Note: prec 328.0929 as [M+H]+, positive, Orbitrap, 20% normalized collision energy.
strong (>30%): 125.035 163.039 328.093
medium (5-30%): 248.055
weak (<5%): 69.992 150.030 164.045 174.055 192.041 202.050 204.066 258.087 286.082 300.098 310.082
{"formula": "C16H13N3O5", "groups": "amide; benzene ring", "smiles": "Cc1cc(NC(=O)c2cc(-c3ccc4c(c3)OCCO4)on2)no1", "name": "5-(2,3-dihydro-1,4-benzodioxin-6-yl)-N-(5-methyl-1,2-oxazol-3-yl)-1,2-oxazole-3-carboxamide"}
